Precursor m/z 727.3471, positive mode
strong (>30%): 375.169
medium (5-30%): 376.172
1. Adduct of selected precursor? [2M+Na]+
2. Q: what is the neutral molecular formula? C21H24N2O3
3. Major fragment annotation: 375.169 C21H24N2NaO3+
4. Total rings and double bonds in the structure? 11
5. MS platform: Bruker timsTOF Pro 2
6. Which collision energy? stepped 20/40/60 eV
7. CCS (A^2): 256.3
